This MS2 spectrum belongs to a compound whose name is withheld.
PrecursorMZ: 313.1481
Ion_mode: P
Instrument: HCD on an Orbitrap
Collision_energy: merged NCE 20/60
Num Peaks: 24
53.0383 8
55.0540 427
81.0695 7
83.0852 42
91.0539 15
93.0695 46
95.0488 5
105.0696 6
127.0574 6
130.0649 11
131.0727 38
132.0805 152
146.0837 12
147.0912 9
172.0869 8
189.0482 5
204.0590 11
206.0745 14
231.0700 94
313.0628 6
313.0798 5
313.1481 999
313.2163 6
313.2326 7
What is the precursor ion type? [M+H]+
Propose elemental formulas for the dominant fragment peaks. 231.0700 C11H11N4S+, 93.0695 C7H9+, 83.0852 C6H11+, 55.0540 C4H7+
Suggest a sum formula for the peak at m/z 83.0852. C6H11+
Q: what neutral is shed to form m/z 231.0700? C6H10
What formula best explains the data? C17H20N4S
Rings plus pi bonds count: 10
Putative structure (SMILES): Cc1cc(C)cc(-c2nnc3sc(C4CCCCC4)nn23)c1
